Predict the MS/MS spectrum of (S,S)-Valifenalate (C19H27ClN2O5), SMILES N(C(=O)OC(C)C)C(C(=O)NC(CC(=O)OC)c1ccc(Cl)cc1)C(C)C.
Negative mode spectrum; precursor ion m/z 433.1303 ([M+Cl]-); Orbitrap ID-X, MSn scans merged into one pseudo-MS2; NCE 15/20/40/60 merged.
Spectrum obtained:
mz  rel. int.  assignment
141.0667  999  C6H9N2O2-
337.0948  941  C16H18ClN2O4-
433.1288  426
295.1289  157
41.9982  115  CNO-
286.9533  96
